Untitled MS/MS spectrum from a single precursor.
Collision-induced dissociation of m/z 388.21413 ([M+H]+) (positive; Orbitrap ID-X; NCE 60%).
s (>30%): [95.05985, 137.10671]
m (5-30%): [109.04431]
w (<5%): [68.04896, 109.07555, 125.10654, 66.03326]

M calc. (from [M+H]+): 388.21413 - 1.0073 = 387.2069 Da
Formula: C20H26FN5O2, -0.5 ppm, RDBE 10 (one of 29 candidates at 5 ppm).
Fragment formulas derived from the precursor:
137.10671 C8H13N2+, loss of C12H14FN3O2
109.04431 C7H6F+, loss of C13H21N5O2; fluorobenzyl
95.05985 C5H7N2+, loss of C15H20FN3O2
These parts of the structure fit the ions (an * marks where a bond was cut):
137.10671 *Cc1cn(CCC)nc1C
109.04431 *Cc1ccc(F)cc1
So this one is 2-{3-[(4-FLUOROPHENYL)METHYL]-2-OXOIMIDAZOLIDIN-1-YL}-N-[(3-METHYL-1-PROPYL-1H-PYRAZOL-4-YL)METHYL]ACETAMIDE, C20H26FN5O2, with SMILES CCCn1cc(CNC(=O)CN2CCN(Cc3ccc(F)cc3)C2=O)c(C)n1.
